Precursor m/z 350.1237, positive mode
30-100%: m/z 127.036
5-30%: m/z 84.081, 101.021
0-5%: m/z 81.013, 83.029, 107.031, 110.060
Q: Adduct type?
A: [M+H]+
Q: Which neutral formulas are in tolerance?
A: C8H21F2N7O2S2 (-0.6 ppm), C15H21F2NO4S (+1.4 ppm), C8H22ClFN7O3P (-8.6 ppm), C9H22Cl2FN7O2 (-9.1 ppm); 76 CHNOPSFCl formulas within 10 ppm
Q: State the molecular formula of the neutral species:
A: C15H21F2NO4S
Q: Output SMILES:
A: COCC1CN(S(=O)(=O)Cc2c(F)cccc2F)CC(C)(C)O1
Q: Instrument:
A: Bruker timsTOF Pro 2
Q: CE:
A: 60 eV
Q: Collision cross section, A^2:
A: 170.8
